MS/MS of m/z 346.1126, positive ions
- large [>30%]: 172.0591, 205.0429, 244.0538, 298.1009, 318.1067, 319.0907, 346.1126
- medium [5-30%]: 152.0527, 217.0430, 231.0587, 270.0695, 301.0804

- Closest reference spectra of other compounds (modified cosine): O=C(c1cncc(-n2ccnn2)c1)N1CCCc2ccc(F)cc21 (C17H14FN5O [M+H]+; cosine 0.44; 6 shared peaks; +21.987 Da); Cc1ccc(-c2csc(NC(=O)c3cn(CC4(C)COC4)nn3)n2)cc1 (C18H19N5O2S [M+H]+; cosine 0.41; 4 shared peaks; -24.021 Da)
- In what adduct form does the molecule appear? [M+H]+
- Mass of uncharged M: 345.1060
- Give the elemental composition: C16H16FN5OS
- Assign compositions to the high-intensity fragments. 205.0429 C10H9N2OS+
- Elucidated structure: c1(-c2nc(-c3cn(CCCCF)nn3)cs2)cccc(C(N)=O)c1
- Which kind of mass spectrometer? Orbitrap ID-X
- Collision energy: NCE 20%
